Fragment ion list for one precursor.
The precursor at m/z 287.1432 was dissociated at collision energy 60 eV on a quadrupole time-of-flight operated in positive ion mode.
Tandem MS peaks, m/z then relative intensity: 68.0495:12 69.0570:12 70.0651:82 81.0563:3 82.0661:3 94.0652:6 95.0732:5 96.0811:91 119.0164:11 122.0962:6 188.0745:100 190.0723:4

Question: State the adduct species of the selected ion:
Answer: [M+H]+
Question: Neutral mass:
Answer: 286.1351
Question: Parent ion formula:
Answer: C13H23N2O3S+
Question: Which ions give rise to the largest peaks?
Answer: 188.0745 C8H14NO2S+; 96.0811 C6H10N+; 70.0651 C4H8N+
Question: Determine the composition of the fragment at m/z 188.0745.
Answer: C8H14NO2S+
Question: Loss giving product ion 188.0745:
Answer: C5H9NO
Question: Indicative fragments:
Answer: 70.0651 = pyrrolinium (proline/pyrrolidine immonium)
Question: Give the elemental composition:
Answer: C13H22N2O3S
Question: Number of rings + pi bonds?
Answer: 4
Question: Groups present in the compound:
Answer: amide, tertiary amine, pyrrolidine
Question: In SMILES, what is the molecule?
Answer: O=C(C1CCCN1C1CCS(=O)(=O)C1)N1CCCC1
